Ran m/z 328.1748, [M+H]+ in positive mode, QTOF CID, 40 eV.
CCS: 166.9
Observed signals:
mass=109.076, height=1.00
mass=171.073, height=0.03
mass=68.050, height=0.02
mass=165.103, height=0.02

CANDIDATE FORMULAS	C11H26ClN5O4 (+0.6 ppm), C15H20F3N5 (+1.4 ppm), C9H25N7O4S (-4.1 ppm), C14H30FNO2S2 (-8.2 ppm); 29 CHNOPSFCl formulas within 10 ppm
FORMULA	C15H20F3N5
FRAGMENTS	171.073 C8H9F2N2+; 109.076 C6H9N2+
SMILES	Cc1nn(C)cc1CNCC1CCc2nc(C(F)(F)F)cn2C1
